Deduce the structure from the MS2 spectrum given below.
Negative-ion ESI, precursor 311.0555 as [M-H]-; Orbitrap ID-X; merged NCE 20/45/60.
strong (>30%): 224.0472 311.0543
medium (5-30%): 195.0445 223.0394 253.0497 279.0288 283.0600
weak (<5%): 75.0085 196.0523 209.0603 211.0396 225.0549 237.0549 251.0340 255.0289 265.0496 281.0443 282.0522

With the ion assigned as [M-H]-, the free molecule has mass 311.0555 + 1.0073 = 312.0628.
Tolerance 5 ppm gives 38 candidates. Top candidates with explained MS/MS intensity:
C15H14F2O3S -1.3 ppm, 86%
C9H13F5O6 -1.5 ppm, 99%
C6H16F3N4O3PS -1.6 ppm, 100%
C17H12O6 -2.0 ppm, 100%
C8H14FN4O6P -2.3 ppm, 100%
Equal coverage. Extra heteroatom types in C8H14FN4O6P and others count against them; C17H12O6 stands (-2.0 ppm, RDBE 12).
Assigned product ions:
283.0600 C16H11O5-, loss of carbon monoxide (CO)
279.0288 C16H7O5-, loss of methanol (CH4O)
253.0497 C15H9O4-, loss of C2H2O2
224.0472 C14H8O3-, loss of C3H3O3
223.0394 C14H7O3-, loss of C3H4O3
Substructure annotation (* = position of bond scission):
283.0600 *C(=O)c1c(O)cc2c(c1C)C(=O)c1c(O)cccc1C2=O
279.0288 *C(=O)c1c(O)cc2c(c1C)C(=O)c1c(O)cccc1C2=O
253.0497 *c1c(O)cc2c(c1C)C(=O)c1c(O)cccc1C2=O
Natural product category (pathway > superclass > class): Polyketides > Polycyclic aromatic polyketides > Anthraquinones and anthrones
State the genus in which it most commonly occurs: Aloe
The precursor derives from aloesaponarin I (C17H12O6), SMILES COC(=O)c1c(O)cc2c(c1C)C(=O)c1c(O)cccc1C2=O.
